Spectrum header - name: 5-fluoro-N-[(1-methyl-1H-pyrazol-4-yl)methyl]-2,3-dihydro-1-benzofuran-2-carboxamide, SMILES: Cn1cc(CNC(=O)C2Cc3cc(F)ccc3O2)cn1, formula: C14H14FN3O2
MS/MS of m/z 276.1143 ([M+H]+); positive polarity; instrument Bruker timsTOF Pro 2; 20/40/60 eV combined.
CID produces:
mass: [276.115, 137.040, 109.045, 95.061, 83.061, 83.030]
relInt: [45, 4, 13, 100, 11, 2]
